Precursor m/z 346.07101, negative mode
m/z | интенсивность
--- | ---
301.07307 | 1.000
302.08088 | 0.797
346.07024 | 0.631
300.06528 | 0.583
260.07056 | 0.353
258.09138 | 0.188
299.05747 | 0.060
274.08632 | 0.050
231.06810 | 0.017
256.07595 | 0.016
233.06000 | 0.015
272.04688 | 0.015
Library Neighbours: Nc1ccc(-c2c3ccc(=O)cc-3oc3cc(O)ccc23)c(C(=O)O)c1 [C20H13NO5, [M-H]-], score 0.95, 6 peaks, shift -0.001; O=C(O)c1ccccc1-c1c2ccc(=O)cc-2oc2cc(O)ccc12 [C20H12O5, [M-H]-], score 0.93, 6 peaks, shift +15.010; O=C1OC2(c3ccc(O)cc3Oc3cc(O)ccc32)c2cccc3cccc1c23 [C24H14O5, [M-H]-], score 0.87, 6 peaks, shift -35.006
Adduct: [M-H]-
Formula: C20H13NO5
Fragments: 302.08088 C19H12NO3-; 301.07307 C19H11NO3-; 300.06528 C19H10NO3-
Groups: lactone; phenol; aniline nitrogen; benzene ring
Smiles: Nc1ccc2c(c1)C(=O)OC21c2ccc(O)cc2Oc2cc(O)ccc21
Name: 5-Aminofluorescein
Instrument: Orbitrap ID-X, MSn scans merged into one pseudo-MS2
Collision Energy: stepped or merged NCE 20/30/40/60
